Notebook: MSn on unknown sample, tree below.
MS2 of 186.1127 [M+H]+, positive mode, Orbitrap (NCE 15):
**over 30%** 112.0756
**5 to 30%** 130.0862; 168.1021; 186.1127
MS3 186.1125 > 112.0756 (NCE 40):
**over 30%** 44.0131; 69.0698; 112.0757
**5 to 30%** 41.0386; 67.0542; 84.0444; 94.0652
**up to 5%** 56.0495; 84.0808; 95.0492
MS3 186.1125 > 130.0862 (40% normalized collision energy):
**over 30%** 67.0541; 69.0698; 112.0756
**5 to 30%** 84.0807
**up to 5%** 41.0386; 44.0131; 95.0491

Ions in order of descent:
C9H16NO3+ -(C3H6O2)-> C6H10NO+
C9H16NO3+ -(C3H4O)-> C6H12NO2+
1. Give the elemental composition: C9H15NO3
2. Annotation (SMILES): CCC(=O)NC1CCC(C(=O)O)C1
